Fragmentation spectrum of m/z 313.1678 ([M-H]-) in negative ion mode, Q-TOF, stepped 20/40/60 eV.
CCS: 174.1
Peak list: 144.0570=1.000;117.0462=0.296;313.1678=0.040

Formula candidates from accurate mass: C11H28Cl2N6 (-0.6 ppm), C9H24ClFN8O (+1.6 ppm), C17H22N4O2 (+2.5 ppm), C13H27FO7 (+3.2 ppm), C12H22F4N4O (+6.7 ppm); 27 CHNOPSFCl formulas within 10 ppm. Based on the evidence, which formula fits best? C17H22N4O2. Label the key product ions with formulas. 144.0570 C8H6N3-. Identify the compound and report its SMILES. CC1CN(C(=O)CCNc2ncnc3ccccc23)CC(C)O1. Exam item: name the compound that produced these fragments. 1-(2,6-dimethylmorpholin-4-yl)-3-[(quinazolin-4-yl)amino]propan-1-one.
